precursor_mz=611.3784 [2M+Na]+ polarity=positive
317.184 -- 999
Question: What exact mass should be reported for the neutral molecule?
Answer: 294.1943
Question: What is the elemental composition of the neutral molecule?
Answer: C16H26N2O3
Question: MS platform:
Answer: Bruker timsTOF Pro 2
Question: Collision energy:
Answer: 40 eV
Question: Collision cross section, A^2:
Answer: 255.1
